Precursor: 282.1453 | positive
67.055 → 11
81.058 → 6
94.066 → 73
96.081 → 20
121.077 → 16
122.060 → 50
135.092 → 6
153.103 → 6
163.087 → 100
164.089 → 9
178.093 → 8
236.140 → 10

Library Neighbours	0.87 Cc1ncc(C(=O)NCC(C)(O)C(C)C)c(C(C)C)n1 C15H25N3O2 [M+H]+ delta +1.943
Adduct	[M+H]+
Formula	C13H19N3O4
Fragments	236.140 C12H18N3O2+; 163.087 C9H11N2O+; 135.092 C8H11N2+; 121.077 C7H9N2+
Groups	carboxylic acid, amide, alcohol, pyrimidine
Smiles	c1nc(C)nc(C(C)C)c1C(=O)NCC(C)(O)C(=O)O
Instrument	Bruker timsTOF Pro 2
Collision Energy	40 eV
Ccs	169.4
